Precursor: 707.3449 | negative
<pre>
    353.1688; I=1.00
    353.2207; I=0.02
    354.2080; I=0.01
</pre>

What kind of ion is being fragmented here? [2M-H]-
Molecular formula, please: C18H24F2N2O3
Ion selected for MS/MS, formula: C36H47F4N4O6-
Instrument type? Bruker timsTOF Pro 2
Energy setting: 20 eV
Collision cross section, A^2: 258.5
